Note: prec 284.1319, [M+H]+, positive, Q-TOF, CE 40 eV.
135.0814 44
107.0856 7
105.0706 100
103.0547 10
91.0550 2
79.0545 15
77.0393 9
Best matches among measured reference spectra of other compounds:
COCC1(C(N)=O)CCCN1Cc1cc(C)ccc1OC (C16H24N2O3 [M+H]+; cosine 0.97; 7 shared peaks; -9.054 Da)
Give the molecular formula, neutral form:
C14H21NO3S
Precursor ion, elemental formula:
C14H22NO3S+
Structural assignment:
COc1ccc(C)cc1CN(C)C1CCS(=O)(=O)C1
